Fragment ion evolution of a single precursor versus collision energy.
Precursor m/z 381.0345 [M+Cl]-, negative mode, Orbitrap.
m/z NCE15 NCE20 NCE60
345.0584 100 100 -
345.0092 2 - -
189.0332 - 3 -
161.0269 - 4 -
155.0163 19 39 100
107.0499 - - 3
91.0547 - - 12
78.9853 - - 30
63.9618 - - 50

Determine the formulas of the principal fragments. 345.0584 C13H17N2O5S2-, 91.0547 C7H7-, 78.9853 CH3O2S-, 63.9618 O2S-. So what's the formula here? C13H18N2O5S2. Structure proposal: C(C(=O)NNS(=O)(=O)c1ccc(C)cc1)C1CCS(=O)(=O)C1.
